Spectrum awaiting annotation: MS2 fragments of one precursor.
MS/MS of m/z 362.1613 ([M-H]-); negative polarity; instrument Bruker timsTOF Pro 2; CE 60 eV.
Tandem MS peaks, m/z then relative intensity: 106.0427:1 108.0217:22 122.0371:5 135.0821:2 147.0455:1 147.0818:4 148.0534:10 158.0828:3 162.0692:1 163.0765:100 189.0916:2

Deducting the [M-H]- adduct from the precursor gives 362.1613 + 1.0073 = 363.1686 Da.
Elemental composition C19H25NO6 (+1.1 ppm, RDBE 8), picked from 55 formulas within 10 ppm.
Peak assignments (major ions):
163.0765 C10H11O2-, loss of C9H13NO4
158.0828 C7H12NO3-, loss of C12H12O3
148.0534 C9H8O2-, loss of C10H16NO4
147.0818 C10H11O-, loss of C9H13NO5
122.0371 C7H6O2-, loss of C12H18NO4
108.0217 C6H4O2-, loss of C13H20NO4
Annotated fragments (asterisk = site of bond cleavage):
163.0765 *Oc1cccc2c1OC(C)(C)C2
158.0828 *N(CC(=O)O)C1CCOCC1
147.0818 *c1cccc2c1OC(C)(C)C2
ID: CC1(C)Cc2cccc(OCC(=O)N(CC(=O)O)C3CCOCC3)c2O1  FORMULA: C19H25NO6
